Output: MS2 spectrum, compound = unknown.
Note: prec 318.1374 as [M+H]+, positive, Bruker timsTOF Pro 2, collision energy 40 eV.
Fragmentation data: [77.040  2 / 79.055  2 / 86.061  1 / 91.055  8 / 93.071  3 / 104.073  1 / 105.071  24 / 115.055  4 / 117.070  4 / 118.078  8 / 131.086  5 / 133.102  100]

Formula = C14H23NO5S
Name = 2-[(2,3,5,6-tetramethylbenzenesulfonamido)methyl]propane-1,2,3-triol
Smiles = Cc1cc(C)c(C)c(S(=O)(=O)NCC(O)(CO)CO)c1C
